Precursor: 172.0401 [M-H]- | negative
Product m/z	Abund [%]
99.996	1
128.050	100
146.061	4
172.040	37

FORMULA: C10H7NO2
FRAGMENTS: 128.050 C9H6N-
NEUTRAL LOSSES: CO2 (carbon dioxide) to 128.050
SMILES: O=C(O)c1cccc2cnccc12
NAME: Isoquinoline-5-carboxylic acid
INSTRUMENT: Orbitrap ID-X
COLLISION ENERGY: 15% (normalized)
